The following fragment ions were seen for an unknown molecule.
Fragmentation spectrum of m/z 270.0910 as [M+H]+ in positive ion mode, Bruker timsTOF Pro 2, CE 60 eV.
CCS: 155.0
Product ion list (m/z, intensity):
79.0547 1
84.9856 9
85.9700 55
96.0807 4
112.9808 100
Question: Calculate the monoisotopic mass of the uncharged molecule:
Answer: 269.0834
Question: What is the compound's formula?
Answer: C11H15N3O3S
Question: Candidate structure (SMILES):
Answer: O=C(O)CCC1CCCN(C(=O)c2cnsn2)C1
Question: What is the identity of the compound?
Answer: 3-[1-(1,2,5-thiadiazole-3-carbonyl)piperidin-3-yl]propanoic acid
